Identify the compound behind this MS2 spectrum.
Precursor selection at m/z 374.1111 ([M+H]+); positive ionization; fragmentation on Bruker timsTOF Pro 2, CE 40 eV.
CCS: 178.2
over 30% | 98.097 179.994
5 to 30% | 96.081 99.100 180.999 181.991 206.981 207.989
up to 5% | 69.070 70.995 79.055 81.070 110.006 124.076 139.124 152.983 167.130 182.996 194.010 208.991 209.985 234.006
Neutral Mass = 373.1031
Precursor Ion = C17H20N5OS2+
Formula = C17H19N5OS2
Rdbe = 11
Groups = amide, piperidine, thiophene, thiazole
Smiles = n1c(CC(=O)N2CCC(Cn3ccnn3)CC2)csc1-c1cccs1
